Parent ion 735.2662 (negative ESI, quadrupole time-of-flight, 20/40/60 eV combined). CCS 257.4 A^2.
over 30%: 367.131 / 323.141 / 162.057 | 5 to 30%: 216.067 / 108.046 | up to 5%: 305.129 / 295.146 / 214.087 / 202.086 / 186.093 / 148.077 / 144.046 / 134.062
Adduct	[2M-H]-
Formula	C20H20N2O5
Groups	carboxylic acid, amide, lactam, benzene ring
Smiles	CC1Oc2ccccc2N(CCC(=O)NC(C(=O)O)c2ccccc2)C1=O
